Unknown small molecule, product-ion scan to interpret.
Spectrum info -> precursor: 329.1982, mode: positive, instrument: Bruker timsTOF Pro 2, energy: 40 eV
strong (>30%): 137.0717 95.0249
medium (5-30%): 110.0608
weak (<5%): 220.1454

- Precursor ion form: [M+H]+
- Neutral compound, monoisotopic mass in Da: 328.1899
- Parent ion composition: C18H25N4O2+
- Product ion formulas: 137.0717 C7H9N2O+; 110.0608 C6H8NO+; 95.0249 C4H3N2O+
- Which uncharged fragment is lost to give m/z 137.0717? C11H16N2O
- Give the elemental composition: C18H24N4O2
- Rings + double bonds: 9
- Functional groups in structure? amide; pyridine; piperidine; pyrazole
- Elucidated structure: Cc1cnccc1OC1CCN(C(=O)c2cnn(C(C)C)c2)CC1
